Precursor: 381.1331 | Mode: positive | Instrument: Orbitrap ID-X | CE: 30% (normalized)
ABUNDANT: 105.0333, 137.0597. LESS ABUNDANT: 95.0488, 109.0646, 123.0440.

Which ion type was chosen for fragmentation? [M+H-H2O]+. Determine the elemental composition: C22H22O7. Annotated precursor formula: C22H21O6+. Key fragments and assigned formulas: 137.0597 C8H9O2+; 123.0440 C7H7O2+; 109.0646 C7H9O+; 105.0333 C7H5O+; 95.0488 C6H7O+. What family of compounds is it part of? Benzenoids > Benzene and substituted derivatives > Benzoic acids and derivatives. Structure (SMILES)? C1(COC(=O)c2ccccc2)=CC(OC)C(O)C(OC(=O)c2ccccc2)C1O.
